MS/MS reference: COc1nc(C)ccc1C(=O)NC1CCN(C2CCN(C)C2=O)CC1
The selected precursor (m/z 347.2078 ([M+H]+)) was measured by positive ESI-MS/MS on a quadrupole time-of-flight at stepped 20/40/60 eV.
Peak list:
347.2085:100%|150.0553:92%|127.0868:28%|181.1339:25%|92.0498:17%
110.0967:12%|120.0447:9%|99.0918:9%|276.1707:5%|94.0652:4%
233.1281:4%|98.0603:2%
CCS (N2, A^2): 187.4
